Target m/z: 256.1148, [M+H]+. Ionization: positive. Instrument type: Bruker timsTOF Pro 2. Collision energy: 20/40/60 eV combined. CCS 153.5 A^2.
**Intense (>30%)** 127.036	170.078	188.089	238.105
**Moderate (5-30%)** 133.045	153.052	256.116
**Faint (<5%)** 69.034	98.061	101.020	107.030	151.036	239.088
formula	C13H15F2NO2
groups	amide, alcohol, benzene ring, aryl fluoride
name	N-[3-(2,4-difluorophenyl)-2-hydroxypropyl]cyclopropanecarboxamide
smiles	O=C(NCC(O)Cc1ccc(F)cc1F)C1CC1
